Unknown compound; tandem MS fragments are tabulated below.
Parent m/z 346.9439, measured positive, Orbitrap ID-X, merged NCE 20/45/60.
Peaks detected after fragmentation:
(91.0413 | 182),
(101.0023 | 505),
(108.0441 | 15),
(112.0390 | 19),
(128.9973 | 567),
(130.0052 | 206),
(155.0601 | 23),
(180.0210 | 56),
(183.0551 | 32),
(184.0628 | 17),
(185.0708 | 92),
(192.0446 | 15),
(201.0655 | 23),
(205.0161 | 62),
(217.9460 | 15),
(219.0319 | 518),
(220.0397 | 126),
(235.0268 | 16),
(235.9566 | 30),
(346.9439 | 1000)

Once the [M+H]+ adduct is accounted for, M = 346.9439 - 1.0073 = 345.9366 Da.
Allowing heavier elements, C11H8ClIN2O fits at -1.1 ppm (RDBE 8).
Fragment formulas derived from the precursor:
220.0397 C11H9ClN2O+, loss of an iodine radical (I)
219.0319 C11H8ClN2O+, loss of hydrogen iodide (HI)
205.0161 C10H6ClN2O+, loss of CH3I
185.0708 C11H9N2O+, loss of ClI
130.0052 C5H5ClNO+, loss of C6H4IN
128.9973 C5H4ClNO+, loss of C6H5IN
91.0413 C6H5N+, loss of C5H4ClINO
Substructures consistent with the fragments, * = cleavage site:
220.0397 *c1ccc(Oc2ccnc(Cl)c2)c(C)n1
219.0319 *c1ccc(Oc2ccnc(Cl)c2)c(C)n1
205.0161 *c1ccc(Oc2ccnc(Cl)c2)c(*)n1
185.0708 *c1cc(Oc2ccc(*)nc2C)ccn1
Compound: Cc1nc(I)ccc1Oc1ccnc(Cl)c1; Formula: C11H8ClIN2O
